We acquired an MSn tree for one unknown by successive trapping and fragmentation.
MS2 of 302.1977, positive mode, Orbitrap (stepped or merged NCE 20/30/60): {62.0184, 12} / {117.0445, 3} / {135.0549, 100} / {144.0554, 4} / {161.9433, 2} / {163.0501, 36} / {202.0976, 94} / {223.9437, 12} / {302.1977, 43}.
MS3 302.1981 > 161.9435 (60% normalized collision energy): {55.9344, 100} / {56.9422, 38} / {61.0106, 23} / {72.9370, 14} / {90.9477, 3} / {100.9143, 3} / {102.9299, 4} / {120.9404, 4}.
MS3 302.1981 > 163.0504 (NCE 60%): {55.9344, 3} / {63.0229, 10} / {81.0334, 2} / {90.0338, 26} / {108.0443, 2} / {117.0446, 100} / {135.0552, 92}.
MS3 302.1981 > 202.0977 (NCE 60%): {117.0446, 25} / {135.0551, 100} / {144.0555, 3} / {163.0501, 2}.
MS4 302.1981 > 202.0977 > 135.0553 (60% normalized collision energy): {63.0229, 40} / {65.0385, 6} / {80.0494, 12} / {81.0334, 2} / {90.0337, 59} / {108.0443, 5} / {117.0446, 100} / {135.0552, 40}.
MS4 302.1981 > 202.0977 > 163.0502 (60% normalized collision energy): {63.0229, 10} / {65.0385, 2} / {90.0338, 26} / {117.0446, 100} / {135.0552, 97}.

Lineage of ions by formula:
C16H24N5O+ -(C5H12N2)-> C11H12N3O+
- Which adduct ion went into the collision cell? [M+H]+
- Formula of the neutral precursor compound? C16H23N5O
- Canonical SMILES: CC(CNC(=O)c1ccc2cc[nH]c2n1)N1CCN(C)CC1
